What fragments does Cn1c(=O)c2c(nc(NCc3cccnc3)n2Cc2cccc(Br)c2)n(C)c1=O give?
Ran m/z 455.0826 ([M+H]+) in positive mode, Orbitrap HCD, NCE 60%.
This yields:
tall (above 30% of base peak):
93.0569 [C6H7N+]
medium (5-30%):
194.0669 [C7H8N5O2+]	168.9644 [C7H6Br+]	92.0491 [C6H6N+]	152.0451
short (below 5%):
109.0506	285.1093 [C13H13N6O2+]
